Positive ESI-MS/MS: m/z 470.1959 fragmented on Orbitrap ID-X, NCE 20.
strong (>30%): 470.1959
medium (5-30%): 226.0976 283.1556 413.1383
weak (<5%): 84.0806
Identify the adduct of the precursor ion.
[M+H]+
Top-ranked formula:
C24H28ClN5O3
Annotation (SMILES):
COc1cc(OC)c(NC(=O)Nc2ccc3nc(N4CCN(C)CC4)cc(C)c3c2)cc1Cl
